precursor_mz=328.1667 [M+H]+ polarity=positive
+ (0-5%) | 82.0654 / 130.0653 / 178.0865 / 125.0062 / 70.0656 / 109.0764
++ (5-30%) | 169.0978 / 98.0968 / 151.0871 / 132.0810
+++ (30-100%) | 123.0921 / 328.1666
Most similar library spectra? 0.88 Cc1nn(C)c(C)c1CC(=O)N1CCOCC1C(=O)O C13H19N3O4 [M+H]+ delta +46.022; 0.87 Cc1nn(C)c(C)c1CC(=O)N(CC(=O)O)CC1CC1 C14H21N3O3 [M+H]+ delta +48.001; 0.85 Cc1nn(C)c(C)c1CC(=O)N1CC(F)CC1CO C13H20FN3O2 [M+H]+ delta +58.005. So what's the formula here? C18H21N3O3. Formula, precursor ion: C18H22N3O3+. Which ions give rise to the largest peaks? 151.0871 C8H11N2O+; 132.0810 C9H10N+; 123.0921 C7H11N2+. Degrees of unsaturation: 10. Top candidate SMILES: Cc1nn(C)c(C)c1CC(=O)N1Cc2ccccc2CC1C(=O)O. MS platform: Bruker timsTOF Pro 2. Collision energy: stepped 20/40/60 eV. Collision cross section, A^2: 181.8.
